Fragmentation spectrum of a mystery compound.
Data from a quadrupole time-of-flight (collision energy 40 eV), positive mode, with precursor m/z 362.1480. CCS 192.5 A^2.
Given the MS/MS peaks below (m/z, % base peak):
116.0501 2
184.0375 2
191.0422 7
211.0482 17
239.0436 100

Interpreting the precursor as [M+H-H2O]+ gives M = 362.1480 + 17.0033, i.e. 379.1513 Da.
93 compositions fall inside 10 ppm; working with C19H20F3N3O2 (+1.4 ppm; RDBE 10).
Major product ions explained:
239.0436 C11H6F3N2O+, loss of C8H13N
211.0482 C10H6F3N2+, loss of C9H13NO
Matched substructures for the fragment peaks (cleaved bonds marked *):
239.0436 *C(=O)c1ccc(-n2ccc(C(F)(F)F)n2)cc1
211.0482 *c1ccc(-n2ccc(C(F)(F)F)n2)cc1
Hence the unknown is O=C(c1ccc(-n2ccc(C(F)(F)F)n2)cc1)N1CCCC(O)(C2CC2)C1, corresponding to C19H20F3N3O2.
